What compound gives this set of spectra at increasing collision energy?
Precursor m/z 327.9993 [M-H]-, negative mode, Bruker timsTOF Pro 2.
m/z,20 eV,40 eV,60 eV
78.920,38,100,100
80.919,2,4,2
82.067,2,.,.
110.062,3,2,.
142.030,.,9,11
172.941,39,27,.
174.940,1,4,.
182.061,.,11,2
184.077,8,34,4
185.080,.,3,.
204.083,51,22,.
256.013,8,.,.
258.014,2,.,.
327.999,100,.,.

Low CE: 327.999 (C13H12BrFNO3-) most intense. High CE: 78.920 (Br-) most intense.
Assigned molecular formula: C13H13BrFNO3. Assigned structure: C1CCN(C(=O)c2ccc(Br)c(F)c2)C(C(=O)O)C1.
